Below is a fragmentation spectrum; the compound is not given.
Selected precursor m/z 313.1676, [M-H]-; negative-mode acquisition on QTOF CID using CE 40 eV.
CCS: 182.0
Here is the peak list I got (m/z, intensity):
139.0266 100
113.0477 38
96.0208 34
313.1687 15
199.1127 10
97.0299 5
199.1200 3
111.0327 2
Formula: C17H22N4O2
Groups: amide; benzene ring
Smiles: Cc1ccccc1C1(C(=O)NCc2n[nH]c(=O)[nH]2)CCCCC1
